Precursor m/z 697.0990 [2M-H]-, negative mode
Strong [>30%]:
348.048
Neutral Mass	349.0539
Formula	C17H16ClNO3S
Groups	carboxylic acid; amide; benzene ring; pyrrolidine; thiophene; aryl chloride
Smiles	O=C(O)C1CN(C(=O)Cc2ccsc2)CC1c1ccc(Cl)cc1
Instrument	Bruker timsTOF Pro 2
Collision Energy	20 eV
Ccs	256.4
